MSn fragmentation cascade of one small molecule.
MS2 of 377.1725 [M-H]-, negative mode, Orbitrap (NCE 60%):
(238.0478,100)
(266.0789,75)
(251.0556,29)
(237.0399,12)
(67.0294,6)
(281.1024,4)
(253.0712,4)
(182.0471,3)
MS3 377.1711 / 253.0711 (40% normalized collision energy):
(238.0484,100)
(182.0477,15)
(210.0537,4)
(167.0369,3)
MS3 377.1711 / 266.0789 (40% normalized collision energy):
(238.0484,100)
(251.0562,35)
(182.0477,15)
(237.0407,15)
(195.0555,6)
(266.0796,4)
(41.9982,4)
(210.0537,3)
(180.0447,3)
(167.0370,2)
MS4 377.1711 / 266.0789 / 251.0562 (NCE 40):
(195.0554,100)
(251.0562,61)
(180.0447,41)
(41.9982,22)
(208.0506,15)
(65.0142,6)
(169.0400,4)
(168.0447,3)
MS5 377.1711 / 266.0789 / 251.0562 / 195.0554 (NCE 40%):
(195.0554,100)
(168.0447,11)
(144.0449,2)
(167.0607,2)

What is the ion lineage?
C20H21N6O2-, minus C7H12N2 gives C13H9N4O2-
C20H21N6O2-, minus C6H11N2 gives C14H10N4O2-, minus CH3 gives C13H7N4O2-, minus CN2O gives C12H7N2O-
FORMULA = C20H22N6O2
SMILES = CCn1nccc1C(=O)Nc1cc(-c2cc3c(OC)cccc3n2CC)[nH]n1
